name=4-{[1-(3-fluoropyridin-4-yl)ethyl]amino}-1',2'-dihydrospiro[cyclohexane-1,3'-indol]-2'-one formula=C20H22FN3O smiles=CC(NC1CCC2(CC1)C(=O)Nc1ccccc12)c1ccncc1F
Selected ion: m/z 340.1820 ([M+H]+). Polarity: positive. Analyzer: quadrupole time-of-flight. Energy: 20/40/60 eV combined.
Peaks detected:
	340.1825 , 100 C20H23FN3O+
	200.1073 , 28 C13H14NO+
	124.0560 , 28 C7H7FN+
	158.0603 , 27 C10H8NO+
	134.0604 , 21 C8H8NO+
	146.0604 , 19 C9H8NO+
	130.0655 , 16 C9H8N+
	132.0447 , 10 C8H6NO+
	243.1494 , 10 C15H19N2O+
	141.0826 , 10 C7H10FN2+
	128.0502 , 10
	98.0406 , 9 C5H5FN+
	104.0500 , 8 C7H6N+
	172.1123 , 5 C12H14N+
	67.0547 , 3 C5H7+
	182.0967 , 3 C13H12N+
	156.0814 , 3
	106.0656 , 3 C7H8N+
	217.1339 , 3 C13H17N2O+
	77.0392 , 3
